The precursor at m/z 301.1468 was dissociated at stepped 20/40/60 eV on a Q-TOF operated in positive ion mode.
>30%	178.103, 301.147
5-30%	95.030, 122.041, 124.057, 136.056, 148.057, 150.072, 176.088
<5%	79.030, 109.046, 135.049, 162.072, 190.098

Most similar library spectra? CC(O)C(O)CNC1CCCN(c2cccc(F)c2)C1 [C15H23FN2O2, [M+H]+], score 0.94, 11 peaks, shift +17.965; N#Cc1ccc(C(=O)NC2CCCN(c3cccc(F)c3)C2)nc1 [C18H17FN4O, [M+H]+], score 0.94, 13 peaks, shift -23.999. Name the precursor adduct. [M+H]+. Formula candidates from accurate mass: C8H19ClF2N8 (+2.0 ppm), C16H17FN4O (+2.9 ppm), C9H25N4O3PS (+3.4 ppm); 32 CHNOPSFCl formulas within 10 ppm. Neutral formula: C16H17FN4O. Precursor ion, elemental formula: C16H18FN4O+. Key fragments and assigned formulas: 178.103 C11H13FN+, 176.088 C11H11FN+, 150.072 C9H9FN+, 122.041 C7H5FN+, 95.030 C6H4F+. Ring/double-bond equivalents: 10. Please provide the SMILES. C1CCC(NC(=O)c2cnccn2)CN1c1cccc(F)c1.
